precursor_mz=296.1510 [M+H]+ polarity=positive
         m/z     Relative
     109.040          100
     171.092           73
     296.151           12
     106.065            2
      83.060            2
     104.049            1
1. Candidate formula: C16H17N5O
2. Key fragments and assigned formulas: 171.092 C11H11N2+; 109.040 C5H5N2O+
3. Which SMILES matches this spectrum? Cn1nccc1C(=O)NCCc1cnn(-c2ccccc2)c1
4. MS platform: Orbitrap ID-X
5. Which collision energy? NCE 30%
